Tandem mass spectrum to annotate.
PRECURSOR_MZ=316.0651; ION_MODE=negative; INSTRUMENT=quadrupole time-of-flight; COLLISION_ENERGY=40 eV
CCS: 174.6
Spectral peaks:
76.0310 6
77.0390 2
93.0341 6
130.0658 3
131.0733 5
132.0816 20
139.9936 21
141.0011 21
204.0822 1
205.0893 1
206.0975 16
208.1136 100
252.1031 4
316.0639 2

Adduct [M-H]- -> M = 316.0651 + 1.0073 = 317.0724 Da
Considering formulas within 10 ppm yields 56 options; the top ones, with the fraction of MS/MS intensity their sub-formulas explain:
C16H15NO4S +0.6 ppm, 100%
C9H21ClN3O3PS -1.9 ppm, 86%
C13H16FNO5S -3.0 ppm, 100%
C8H15Cl2F2N7 -3.2 ppm, 78%
C7H14F3N7S2 +6.2 ppm, 78%
Tie-break: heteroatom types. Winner C16H15NO4S (+0.6 ppm, RDBE 10); runner-up C13H16FNO5S needs more element kinds.
Annotated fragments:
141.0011 C6H5O2S-, loss of C10H9NO2
139.9936 C6H4O2S-, loss of C10H10NO2
132.0816 C9H10N-, loss of C7H4O4S
130.0658 C9H8N-, loss of C7H6O4S
93.0341 C6H5O-, loss of C10H9NO3S
76.0310 C6H4-, loss of C10H10NO4S
Fragment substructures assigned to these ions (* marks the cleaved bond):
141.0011 *c1ccc(S(*)(=O)=O)cc1
139.9936 *c1ccc(S(*)(=O)=O)cc1
132.0816 *Nc1ccc2c(c1)CCC2
130.0658 *Nc1ccc2c(c1)CCC2
The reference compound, O=C(O)c1ccc(S(=O)(=O)Nc2ccc3c(c2)CCC3)cc1, has the formula C16H15NO4S.
